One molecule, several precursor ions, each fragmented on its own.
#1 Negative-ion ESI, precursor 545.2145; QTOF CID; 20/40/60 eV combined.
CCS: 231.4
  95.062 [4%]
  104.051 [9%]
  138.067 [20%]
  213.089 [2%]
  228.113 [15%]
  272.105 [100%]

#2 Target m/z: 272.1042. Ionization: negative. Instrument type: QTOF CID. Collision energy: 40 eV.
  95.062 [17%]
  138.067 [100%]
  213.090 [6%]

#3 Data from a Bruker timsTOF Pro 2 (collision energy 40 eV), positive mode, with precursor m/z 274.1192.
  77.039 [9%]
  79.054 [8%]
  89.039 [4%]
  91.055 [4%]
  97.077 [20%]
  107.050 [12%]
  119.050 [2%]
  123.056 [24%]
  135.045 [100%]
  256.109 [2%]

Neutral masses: 273.1109 from 545.2145 as [2M-H]-; 273.1115 from 272.1042 as [M-H]-; 273.1119 from 274.1192 as [M+H]+.
Question: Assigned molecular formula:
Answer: C14H15N3O3
Question: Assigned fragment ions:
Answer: from the [M-H]- precursor, 138.067 C6H8N3O-; 95.062 C5H7N2-
Question: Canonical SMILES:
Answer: Cc1cc(C(=O)NCc2cccc(C(=O)O)c2)n(C)n1
Question: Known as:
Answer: 3-{[(1,3-dimethyl-1H-pyrazol-5-yl)formamido]methyl}benzoic acid
